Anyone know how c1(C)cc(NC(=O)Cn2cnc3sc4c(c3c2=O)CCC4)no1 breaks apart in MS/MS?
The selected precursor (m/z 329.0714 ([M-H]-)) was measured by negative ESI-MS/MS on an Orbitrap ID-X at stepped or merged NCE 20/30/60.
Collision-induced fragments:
329.0710   199 "C15H13N4O3S-"
231.0230   65 "C11H7N2O2S-"
205.0440   41 "C10H9N2OS-"
191.0285   482 "C9H7N2OS-"
189.0130   102 "C9H5N2OS-"
171.0564   49
148.0226   20
146.0070   28
97.0403   999 "C4H5N2O-"
